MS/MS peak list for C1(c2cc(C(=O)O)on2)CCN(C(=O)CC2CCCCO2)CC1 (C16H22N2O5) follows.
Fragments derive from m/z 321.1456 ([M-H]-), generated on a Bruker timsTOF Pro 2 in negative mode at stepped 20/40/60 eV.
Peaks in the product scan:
**Big peaks [> 30 %]** 235.146 [C13H19N2O2-]
**Mid-size peaks [5–30 %]** 125.061 [C7H9O2-] 151.088 [C8H11N2O-] 205.134 [C12H17N2O-] 321.148 [C16H21N2O5-]
**Small peaks [≤ 5 %]** 97.066 [C6H9O-] 109.076 142.088 [C7H12NO2-]
CCS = 192.8
